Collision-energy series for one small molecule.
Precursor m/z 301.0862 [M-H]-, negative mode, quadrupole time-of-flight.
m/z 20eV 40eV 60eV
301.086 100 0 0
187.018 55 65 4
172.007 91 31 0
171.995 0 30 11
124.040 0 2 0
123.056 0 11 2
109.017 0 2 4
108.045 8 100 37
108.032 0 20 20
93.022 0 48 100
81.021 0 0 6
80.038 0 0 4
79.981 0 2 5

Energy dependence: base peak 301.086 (C12H17N2O5S-) at low CE -> 93.022 (C5H3NO-) at high CE.
Question: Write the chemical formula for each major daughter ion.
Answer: 187.018 C6H7N2O3S-; 172.007 C6H6NO3S-; 171.995 C5H4N2O3S-; 108.045 C6H6NO-; 93.022 C5H3NO-
Question: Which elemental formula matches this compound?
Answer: C12H18N2O5S
Question: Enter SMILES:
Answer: COc1cncc(S(=O)(=O)NC(CC(C)C)C(=O)O)c1
